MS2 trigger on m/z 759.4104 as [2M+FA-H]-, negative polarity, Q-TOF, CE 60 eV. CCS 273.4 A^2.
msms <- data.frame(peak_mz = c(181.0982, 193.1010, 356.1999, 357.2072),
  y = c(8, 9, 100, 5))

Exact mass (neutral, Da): 357.2052. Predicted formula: C20H27N3O3. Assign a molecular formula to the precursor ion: C41H55N6O8-. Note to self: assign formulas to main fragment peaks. 356.1999 C20H26N3O3-, 181.0982 C9H13N2O2-. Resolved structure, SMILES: CCCc1ccc(C(=O)N2CCC(NC(=O)C3CCCC(=O)N3)C2)cc1. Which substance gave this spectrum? (2R)-6-oxo-N-[(3S)-1-(4-propylbenzoyl)pyrrolidin-3-yl]piperidine-2-carboxamide.
